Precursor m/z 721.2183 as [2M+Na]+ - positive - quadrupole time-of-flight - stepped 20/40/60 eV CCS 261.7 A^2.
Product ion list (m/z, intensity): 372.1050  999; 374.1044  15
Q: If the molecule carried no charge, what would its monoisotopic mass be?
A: 349.1148
Q: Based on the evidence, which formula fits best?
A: C18H20FNO3S
Q: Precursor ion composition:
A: C36H40F2N2NaO6S2+
Q: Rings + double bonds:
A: 9
